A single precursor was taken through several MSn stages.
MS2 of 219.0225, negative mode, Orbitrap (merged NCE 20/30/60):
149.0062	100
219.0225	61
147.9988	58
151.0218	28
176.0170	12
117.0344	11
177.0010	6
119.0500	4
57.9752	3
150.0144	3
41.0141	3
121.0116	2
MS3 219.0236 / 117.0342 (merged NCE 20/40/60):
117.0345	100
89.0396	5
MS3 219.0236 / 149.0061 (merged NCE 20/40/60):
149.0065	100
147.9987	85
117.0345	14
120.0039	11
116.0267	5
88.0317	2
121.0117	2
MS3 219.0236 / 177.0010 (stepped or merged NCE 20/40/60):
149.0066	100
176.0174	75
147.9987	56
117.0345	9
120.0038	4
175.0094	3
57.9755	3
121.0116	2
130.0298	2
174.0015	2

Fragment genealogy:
C10H7N2O2S-, minus C2H2N2OS gives C8H5O-
C10H7N2O2S-, minus C2H2N2O gives C8H5OS-
C10H7N2O2S-, minus CH2N2 gives C9H5O2S-
ADDUCT	[M-H]-
FORMULA	C10H8N2O2S
SMILES	NC1=NC(=O)C(=Cc2ccc(O)cc2)S1
